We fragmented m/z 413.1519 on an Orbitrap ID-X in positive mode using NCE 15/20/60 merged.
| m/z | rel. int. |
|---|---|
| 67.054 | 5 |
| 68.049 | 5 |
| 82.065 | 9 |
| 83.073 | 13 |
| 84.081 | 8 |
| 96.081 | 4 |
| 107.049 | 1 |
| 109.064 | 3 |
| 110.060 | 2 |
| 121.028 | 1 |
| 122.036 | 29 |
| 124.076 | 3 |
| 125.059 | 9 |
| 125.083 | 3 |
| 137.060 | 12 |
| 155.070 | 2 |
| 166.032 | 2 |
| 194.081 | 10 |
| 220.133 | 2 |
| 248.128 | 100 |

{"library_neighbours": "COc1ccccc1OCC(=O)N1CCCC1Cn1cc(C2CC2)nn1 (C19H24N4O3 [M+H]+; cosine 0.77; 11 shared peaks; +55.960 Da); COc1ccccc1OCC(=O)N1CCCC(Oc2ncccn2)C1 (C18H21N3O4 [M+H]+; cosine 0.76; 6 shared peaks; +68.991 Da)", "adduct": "[M+H]+", "candidate_formulas": "C10H24F4N8OS2 (-1.1 ppm), C12H26Cl2N10S (+1.6 ppm), C23H25O5P (+1.6 ppm), C22H24N2O4S (-2.6 ppm), C21H22FN4O2P (-4.4 ppm); 93 CHNOPSFCl formulas within 5 ppm", "formula": "C22H24N2O4S", "fragments": "248.128 C14H18NO3+; 194.081 C10H12NO3+; 137.060 C8H9O2+; 122.036 C7H6O2+; 83.073 C5H9N+", "diagnostic_ions": "84.081 = tetrahydropyridinium (piperidine type)", "smiles": "COc1ccccc1OCC(=O)N1CCC(Oc2nc3c(C)cccc3s2)CC1"}
